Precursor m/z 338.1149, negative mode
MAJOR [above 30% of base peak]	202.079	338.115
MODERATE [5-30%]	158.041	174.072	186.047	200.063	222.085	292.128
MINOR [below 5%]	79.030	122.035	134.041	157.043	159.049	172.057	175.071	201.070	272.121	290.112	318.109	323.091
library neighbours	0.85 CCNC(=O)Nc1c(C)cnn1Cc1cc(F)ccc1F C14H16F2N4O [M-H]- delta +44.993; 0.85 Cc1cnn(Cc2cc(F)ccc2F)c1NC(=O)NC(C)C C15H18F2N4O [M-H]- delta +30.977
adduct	[M-H]-
neutral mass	339.1217
formula	C16H19F2N3OS
precursor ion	C16H18F2N3OS-
smiles	CCC(SC)C(=O)Nc1c(C)cnn1Cc1cc(F)ccc1F
name	N-{1-[(2,5-difluorophenyl)methyl]-4-methyl-1H-pyrazol-5-yl}-2-(methylsulfanyl)butanamide
instrument	Bruker timsTOF Pro 2
collision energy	stepped 20/40/60 eV
ccs	174.8
